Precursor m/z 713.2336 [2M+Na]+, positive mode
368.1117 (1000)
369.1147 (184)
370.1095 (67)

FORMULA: C16H21F2NO3S
INSTRUMENT: Bruker timsTOF Pro 2
COLLISION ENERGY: 40 eV
CCS: 257.5
